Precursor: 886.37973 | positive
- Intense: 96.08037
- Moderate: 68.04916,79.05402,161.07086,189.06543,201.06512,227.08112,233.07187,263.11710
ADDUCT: [M+NH4]+
FORMULA: C40H52F4N6O9S
FRAGMENTS: 68.04916 C4H6N+
NAME: Voxilaprevir
SMILES: CCC1C2CN(C(=O)C(C(C)(C)C)NC(=O)OC3CC3CCCCC(F)(F)c3nc4ccc(OC)cc4nc3O2)C1C(=O)NC1(C(=O)NS(=O)(=O)C2(C)CC2)CC1C(F)F
INSTRUMENT: Orbitrap ID-X
COLLISION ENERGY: NCE 60
